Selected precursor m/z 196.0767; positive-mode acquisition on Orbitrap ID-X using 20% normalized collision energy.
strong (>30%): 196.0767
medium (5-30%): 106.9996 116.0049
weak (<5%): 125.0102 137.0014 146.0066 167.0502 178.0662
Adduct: [M+H]+
Formula: C10H10FNO2
Smiles: O=C(O)c1c(F)ccc2c1CNCC2
